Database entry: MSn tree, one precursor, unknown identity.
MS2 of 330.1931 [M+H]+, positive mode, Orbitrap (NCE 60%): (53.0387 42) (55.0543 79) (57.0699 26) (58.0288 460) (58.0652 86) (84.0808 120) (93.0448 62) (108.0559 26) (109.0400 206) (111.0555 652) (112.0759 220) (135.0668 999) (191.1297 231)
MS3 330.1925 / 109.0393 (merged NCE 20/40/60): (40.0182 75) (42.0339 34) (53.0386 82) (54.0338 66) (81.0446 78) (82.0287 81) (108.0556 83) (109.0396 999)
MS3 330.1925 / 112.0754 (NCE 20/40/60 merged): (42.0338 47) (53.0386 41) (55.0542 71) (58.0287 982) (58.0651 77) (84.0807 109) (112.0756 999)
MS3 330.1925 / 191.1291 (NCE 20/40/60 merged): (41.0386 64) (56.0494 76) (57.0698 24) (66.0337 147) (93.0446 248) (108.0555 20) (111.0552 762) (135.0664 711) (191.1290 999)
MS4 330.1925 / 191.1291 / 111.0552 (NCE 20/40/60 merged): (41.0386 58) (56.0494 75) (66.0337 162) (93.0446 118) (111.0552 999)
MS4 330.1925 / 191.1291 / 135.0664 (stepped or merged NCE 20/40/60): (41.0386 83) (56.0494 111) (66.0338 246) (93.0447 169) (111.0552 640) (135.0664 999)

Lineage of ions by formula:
C17H24N5O2+, minus C11H14N4O gives C6H10NO+
C17H24N5O2+, minus C7H9NO2 gives C10H15N4+, minus C4H8 gives C6H7N4+
1. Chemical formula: C17H23N5O2
2. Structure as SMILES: CNC(=O)C1(c2nc(-c3ccc(NC(C)(C)C)cn3)no2)CCC1
